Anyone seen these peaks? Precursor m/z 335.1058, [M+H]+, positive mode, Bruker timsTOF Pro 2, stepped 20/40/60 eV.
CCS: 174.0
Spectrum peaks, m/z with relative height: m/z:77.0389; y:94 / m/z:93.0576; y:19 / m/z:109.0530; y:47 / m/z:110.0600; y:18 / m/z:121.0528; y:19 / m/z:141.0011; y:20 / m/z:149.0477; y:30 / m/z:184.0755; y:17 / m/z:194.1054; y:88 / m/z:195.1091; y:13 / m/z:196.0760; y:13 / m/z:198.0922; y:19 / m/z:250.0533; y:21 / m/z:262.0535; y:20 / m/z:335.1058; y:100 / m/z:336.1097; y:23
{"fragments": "262.0535 C13H12NO3S+; 250.0533 C12H12NO3S+; 194.1054 C10H14N2O2+; 149.0477 C8H7NO2+; 141.0011 C6H5O2S+; 121.0528 C7H7NO+; 109.0530 C6H7NO+; 77.0389 C6H5+", "formula": "C16H18N2O4S", "groups": "amide; aniline nitrogen; sulfonamide; benzene ring", "smiles": "c1cccc(S(=O)(=O)Nc2cccc(OCC(=O)NCC)c2)c1", "name": "2-(3-benzenesulfonamidophenoxy)-N-ethylacetamide"}
